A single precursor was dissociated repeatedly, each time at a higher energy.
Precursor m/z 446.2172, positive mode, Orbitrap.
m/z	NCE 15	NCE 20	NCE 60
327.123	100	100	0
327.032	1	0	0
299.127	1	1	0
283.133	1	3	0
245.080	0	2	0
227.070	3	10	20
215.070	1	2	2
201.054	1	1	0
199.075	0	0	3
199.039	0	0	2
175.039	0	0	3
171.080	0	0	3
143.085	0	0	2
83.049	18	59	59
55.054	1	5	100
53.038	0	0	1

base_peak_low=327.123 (C19H19O5+); base_peak_high=55.054 (C4H7+)
1. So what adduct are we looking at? [M+NH4]+
2. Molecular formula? C24H28O7
3. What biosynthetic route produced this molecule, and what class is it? Shikimates and Phenylpropanoids > Coumarins > Pyranocoumarins
4. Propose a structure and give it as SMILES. CC=C(C)C(=O)OC1C(OC(=O)CC(C)C)c2c(ccc3ccc(=O)oc23)OC1(C)C
5. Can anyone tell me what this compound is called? Praeruptorin E
